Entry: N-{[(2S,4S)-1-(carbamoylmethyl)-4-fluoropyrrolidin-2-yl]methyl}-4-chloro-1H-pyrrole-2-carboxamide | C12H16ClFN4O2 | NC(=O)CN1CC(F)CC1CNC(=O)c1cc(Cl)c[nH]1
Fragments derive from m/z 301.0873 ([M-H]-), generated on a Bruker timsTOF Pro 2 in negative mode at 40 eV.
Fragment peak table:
99.9958=999 [C4H3ClN-] 143.0021=533 [C5H4ClN2O-] 155.0016=285 156.0101=61 169.0162=73 183.0325=50 236.0584=83 238.0745=141
